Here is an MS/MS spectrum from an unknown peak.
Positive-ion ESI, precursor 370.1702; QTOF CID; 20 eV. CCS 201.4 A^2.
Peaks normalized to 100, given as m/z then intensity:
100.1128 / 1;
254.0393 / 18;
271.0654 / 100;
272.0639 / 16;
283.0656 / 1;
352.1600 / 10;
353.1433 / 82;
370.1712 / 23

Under [M+H]+, neutral M equals 370.1702 - 1.0073 = 369.1629 Da.
The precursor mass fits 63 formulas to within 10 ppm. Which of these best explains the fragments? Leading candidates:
C19H23N5OS +1.6 ppm, 100%
C14H18F3N9 -2.2 ppm, 95%
C16H21F6N3 -2.8 ppm, 95%
C24H20FN3 -3.3 ppm, 95%
C15H23N5O6 -5.2 ppm, 100%
Tied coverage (C19H23N5OS / C15H23N5O6). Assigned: C19H23N5OS | +1.6 ppm | RDBE 11
Fragment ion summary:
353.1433 C19H21N4OS+, loss of ammonia (H3N)
352.1600 C19H22N5S+, loss of water (H2O)
271.0654 C13H11N4OS+, loss of C6H13N
254.0393 C13H8N3OS+, loss of C6H16N2
Formula C19H23N5OS - structure CCC(N)(CC)CNC(=O)c1csc(-c2cnn(-c3ccccc3)c2)n1.
